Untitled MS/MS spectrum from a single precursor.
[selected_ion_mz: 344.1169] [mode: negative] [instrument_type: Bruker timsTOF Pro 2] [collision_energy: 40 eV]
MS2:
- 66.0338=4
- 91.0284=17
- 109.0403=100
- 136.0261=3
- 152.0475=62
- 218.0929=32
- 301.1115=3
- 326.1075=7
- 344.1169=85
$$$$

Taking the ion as [M-H]-, the neutral mass is 344.1169 + 1.0073 = 345.1242 Da.
Formula: C18H20ClN3O2, -0.7 ppm, RDBE 10 (one of 64 candidates at 10 ppm).
Taking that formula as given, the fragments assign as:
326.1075 C18H17ClN3O-, loss of water (H2O)
301.1115 C17H18ClN2O-, loss of isocyanic acid (CHNO)
218.0929 C11H12N3O2-, loss of C7H7Cl
109.0403 C5H5N2O-, loss of C13H14ClNO
91.0284 C5H3N2-, loss of C13H16ClNO2
66.0338 C4H4N-, loss of C14H15ClN2O2
Fragment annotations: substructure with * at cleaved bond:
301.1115 *c1ccc(C(=O)N2CCCC2(C)Cc2cccc(Cl)c2)[nH]1
218.0929 *C1(C)CCCN1C(=O)c1ccc(C(N)=O)[nH]1
109.0403 *c1ccc(C(N)=O)[nH]1
66.0338 *c1ccc(*)[nH]1
Compound: 5-{2-[(3-chlorophenyl)methyl]-2-methylpyrrolidine-1-carbonyl}-1H-pyrrole-2-carboxamide. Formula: C18H20ClN3O2. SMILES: CC1(Cc2cccc(Cl)c2)CCCN1C(=O)c1ccc(C(N)=O)[nH]1.
Stereochemistry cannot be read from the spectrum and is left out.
